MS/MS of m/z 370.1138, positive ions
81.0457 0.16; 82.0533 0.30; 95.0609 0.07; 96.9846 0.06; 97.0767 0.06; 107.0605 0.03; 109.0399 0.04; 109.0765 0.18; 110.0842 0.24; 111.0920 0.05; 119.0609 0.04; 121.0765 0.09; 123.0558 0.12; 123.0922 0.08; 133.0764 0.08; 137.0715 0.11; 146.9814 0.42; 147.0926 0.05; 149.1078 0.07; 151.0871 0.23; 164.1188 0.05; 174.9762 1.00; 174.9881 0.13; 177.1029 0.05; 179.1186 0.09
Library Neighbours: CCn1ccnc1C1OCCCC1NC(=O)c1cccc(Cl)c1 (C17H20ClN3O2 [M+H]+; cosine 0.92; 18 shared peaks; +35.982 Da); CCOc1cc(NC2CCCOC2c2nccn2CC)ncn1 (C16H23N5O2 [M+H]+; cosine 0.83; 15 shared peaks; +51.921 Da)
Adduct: [M+H]+
Neutral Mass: 369.1056
Formula: C17H18ClF2N3O2
Precursor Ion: C17H19ClF2N3O2+
Smiles: CCn1ccnc1C1OCCCC1NC(=O)c1cc(F)c(F)cc1Cl
Instrument: Bruker timsTOF Pro 2
Collision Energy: 60 eV
Ccs: 180.6
